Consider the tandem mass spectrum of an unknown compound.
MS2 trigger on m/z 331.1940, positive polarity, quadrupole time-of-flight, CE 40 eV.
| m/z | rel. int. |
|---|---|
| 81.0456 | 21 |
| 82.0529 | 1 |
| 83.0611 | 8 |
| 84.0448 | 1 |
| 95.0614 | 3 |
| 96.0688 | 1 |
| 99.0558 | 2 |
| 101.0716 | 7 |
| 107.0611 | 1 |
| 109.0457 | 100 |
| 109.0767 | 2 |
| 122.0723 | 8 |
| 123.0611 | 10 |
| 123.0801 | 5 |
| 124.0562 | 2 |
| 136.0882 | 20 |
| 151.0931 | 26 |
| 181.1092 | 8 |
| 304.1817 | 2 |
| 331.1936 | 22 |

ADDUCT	[M+H]+
FORMULA	C18H23FN4O
SMILES	CC(C)C(NC(=O)CN1CCn2cncc2C1)c1ccc(F)cc1
